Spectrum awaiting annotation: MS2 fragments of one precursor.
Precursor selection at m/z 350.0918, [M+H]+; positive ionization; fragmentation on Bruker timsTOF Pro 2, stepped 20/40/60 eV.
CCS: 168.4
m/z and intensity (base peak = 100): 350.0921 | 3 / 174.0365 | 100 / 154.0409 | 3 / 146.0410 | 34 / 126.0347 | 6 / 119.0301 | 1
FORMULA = C17H11F4N3O
SMILES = c1cccc(N(CC(F)(F)F)C(=O)c2cc(F)cc3cccnc23)n1
